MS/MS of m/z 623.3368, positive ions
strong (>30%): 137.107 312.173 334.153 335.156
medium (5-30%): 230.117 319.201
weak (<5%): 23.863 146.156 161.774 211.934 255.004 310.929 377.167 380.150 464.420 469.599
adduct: [2M+H]+
neutral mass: 311.1634
formula: C18H21N3O2
fragments: 230.117 C14H16NO2+, 137.107 C8H13N2+
smiles: Cc1cccc2c(C(=O)NC(c3cnn(C)c3)C(C)C)coc12
name: 7-methyl-N-[2-methyl-1-(1-methyl-1H-pyrazol-4-yl)propyl]-1-benzofuran-3-carboxamide
instrument: Bruker timsTOF Pro 2
collision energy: 20/40/60 eV combined
ccs: 248.9
